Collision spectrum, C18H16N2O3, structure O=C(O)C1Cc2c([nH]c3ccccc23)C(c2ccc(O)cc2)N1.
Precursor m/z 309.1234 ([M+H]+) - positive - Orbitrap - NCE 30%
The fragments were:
# Peak m/z;norm. int.
107.049;6
159.092;8
188.071;3
218.097;4
222.091;18
234.091;12
235.099;14
236.107;100
